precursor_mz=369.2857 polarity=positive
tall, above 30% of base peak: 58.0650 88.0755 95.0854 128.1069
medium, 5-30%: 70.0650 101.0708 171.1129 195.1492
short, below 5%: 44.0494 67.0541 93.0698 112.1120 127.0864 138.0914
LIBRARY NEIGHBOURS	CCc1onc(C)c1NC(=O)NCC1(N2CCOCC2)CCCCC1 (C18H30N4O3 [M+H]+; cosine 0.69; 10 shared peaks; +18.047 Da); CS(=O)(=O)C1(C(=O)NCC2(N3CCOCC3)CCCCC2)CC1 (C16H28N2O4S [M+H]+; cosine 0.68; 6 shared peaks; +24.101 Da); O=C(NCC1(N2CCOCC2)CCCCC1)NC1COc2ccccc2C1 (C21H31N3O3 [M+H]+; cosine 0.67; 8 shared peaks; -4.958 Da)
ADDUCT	[M+H]+
CANDIDATE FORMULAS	C17H38F2N4S (-0.3 ppm), C19H36N4O3 (-0.9 ppm), C12H36N10OS (-2.7 ppm); 8 CHNOPSFCl formulas within 5 ppm
FORMULA	C19H36N4O3
FRAGMENTS	171.1129 C8H15N2O2+, 128.1069 C7H14NO+, 95.0854 C7H11+, 88.0755 C4H10NO+, 58.0650 C3H8N+
SMILES	CC(CNC(=O)NCC1(N2CCOCC2)CCCCC1)N1CCOCC1
INSTRUMENT	Orbitrap ID-X
COLLISION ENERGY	NCE 60%
